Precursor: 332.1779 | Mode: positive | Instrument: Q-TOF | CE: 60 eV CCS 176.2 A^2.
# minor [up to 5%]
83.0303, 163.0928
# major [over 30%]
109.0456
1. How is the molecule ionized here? [M+H]+
2. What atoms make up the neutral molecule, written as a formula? C18H22FN3O2
3. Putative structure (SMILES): C1CCCC1(c1ccc(F)cc1)c1nc(C(C)(C)NC(C)=O)no1
